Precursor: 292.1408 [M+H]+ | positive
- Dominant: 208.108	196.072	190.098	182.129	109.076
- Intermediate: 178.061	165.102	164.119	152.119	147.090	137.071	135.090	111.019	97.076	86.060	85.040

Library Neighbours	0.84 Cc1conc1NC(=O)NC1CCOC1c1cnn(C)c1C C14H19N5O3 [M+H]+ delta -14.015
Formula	C13H17N5O3
Fragments	196.072 C8H10N3O3+; 182.129 C9H16N3O+; 109.076 C6H9N2+
Smiles	Cc1c(C2OCCC2NC(=O)Nc2ccon2)cnn1C
Instrument	Bruker timsTOF Pro 2
Collision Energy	stepped 20/40/60 eV
Ccs	167.9
